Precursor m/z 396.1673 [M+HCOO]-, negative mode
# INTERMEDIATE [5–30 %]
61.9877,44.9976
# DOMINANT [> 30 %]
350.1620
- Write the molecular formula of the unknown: C19H21N5O2
- Which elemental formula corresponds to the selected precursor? C20H22N5O4-
- What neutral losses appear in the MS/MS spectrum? CH2O2 (formic acid from the adduct) to 350.1620
- 2D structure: CN(C)c1cncc(OC2CCN(C(=O)c3ccc4[nH]ccc4c3)C2)n1
- Instrument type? Orbitrap ID-X
- CE: NCE 20
